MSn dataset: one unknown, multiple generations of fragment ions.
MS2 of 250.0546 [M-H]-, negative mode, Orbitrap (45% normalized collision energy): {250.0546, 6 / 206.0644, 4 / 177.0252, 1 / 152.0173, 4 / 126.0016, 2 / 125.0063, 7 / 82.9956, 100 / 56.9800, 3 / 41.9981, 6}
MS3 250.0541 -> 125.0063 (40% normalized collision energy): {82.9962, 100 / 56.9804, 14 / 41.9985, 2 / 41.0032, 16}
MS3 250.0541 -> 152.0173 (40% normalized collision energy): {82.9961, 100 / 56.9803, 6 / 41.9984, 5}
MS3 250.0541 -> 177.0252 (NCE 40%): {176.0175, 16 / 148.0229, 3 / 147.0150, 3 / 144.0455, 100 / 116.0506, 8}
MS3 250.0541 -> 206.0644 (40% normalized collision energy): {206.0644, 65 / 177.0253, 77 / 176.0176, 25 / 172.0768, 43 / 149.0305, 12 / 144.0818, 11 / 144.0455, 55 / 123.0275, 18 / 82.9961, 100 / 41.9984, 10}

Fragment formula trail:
C12H12NO3S- -(C5H6O2)-> C7H6NOS-
C12H12NO3S- -(C3H5O2)-> C9H7NOS-
C12H12NO3S- -(CO2)-> C11H12NOS-
FORMULA: C12H13NO3S
SMILES: O=C(O)C1CC2CCC1N2C(=O)c1ccsc1
